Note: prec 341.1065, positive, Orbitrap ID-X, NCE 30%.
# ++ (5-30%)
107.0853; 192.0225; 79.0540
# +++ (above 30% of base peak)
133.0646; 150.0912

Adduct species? [M+H]+. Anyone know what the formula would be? C17H16N4O2S. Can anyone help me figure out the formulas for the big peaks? 150.0912 C9H12NO+; 133.0646 C9H9O+; 107.0853 C8H11+. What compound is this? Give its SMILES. CCc1ccc(C(=O)NC(=S)Nc2ccc3[nH]c(=O)[nH]c3c2)cc1.
